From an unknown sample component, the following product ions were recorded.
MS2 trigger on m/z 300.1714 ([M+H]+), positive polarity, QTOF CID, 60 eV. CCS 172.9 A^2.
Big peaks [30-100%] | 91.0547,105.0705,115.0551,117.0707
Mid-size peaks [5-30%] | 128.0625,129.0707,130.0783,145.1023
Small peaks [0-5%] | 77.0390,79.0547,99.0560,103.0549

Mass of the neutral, [M+H]+ basis: 300.1714 - 1.0073 = 299.1641 Da
22 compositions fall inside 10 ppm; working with C17H21N3O2 (+2.5 ppm; RDBE 9).
Annotated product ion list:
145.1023 C11H13+, loss of C6H9N3O2
130.0783 C10H10+, loss of C7H12N3O2
129.0707 C10H9+, loss of C7H13N3O2
128.0625 C10H8+, loss of C7H14N3O2
117.0707 C9H9+, loss of C8H13N3O2
115.0551 C9H7+, loss of C8H15N3O2
105.0705 C8H9+, loss of C9H13N3O2
103.0549 C8H7+, loss of C9H15N3O2
91.0547 C7H7+, loss of C10H15N3O2
Proposed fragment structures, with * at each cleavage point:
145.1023 *C1(c2ccccc2C)CCC1
130.0783 *c1ccccc1C1(*)CCC1
129.0707 *c1ccccc1C1(*)CCC1
128.0625 *c1ccccc1C1(*)CCC1
Correct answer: CCc1nnc(CNC(=O)C2(c3ccccc3C)CCC2)o1 with formula C17H21N3O2
